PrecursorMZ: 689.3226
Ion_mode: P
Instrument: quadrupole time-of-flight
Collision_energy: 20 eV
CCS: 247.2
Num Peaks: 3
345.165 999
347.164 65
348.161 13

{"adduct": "[2M+H]+", "neutral_mass": "344.1570", "formula": "C16H25FN2O3S", "rdbe": "5"}
